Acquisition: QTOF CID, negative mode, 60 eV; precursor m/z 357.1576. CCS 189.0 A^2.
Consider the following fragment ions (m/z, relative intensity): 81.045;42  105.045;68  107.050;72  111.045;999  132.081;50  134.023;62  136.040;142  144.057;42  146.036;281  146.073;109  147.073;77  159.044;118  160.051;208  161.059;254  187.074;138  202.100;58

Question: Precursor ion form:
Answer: [M-H]-
Question: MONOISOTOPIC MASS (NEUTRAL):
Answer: 358.1641
Question: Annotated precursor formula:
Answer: C18H21N4O4-
Question: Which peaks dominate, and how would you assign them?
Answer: 160.051 C8H6N3O-, 146.073 C8H8N3-, 146.036 C7H4N3O-, 136.040 C7H6NO2-, 111.045 C6H7O2-
Question: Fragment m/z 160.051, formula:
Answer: C8H6N3O-
Question: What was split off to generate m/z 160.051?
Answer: C10H15NO3
Question: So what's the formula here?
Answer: C18H22N4O4
Question: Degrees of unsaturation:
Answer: 10
Question: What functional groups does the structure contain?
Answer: amide; lactam; methoxy; furan; pyrazole
Question: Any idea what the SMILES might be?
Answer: COCc1ccc(C(=O)NC2CC(=O)N(C3CC3)C2c2ccnn2C)o1
